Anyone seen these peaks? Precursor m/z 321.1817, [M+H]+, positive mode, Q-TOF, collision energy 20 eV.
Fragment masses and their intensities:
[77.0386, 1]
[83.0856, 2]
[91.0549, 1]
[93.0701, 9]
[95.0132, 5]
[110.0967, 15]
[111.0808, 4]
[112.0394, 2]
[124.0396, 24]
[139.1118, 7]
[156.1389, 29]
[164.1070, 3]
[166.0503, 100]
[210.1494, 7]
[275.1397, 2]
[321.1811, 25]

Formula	C17H24N2O4
Groups	amide; furan
Smiles	CCOC1CC(NC(=O)CCNC(=O)c2ccco2)C12CCC2
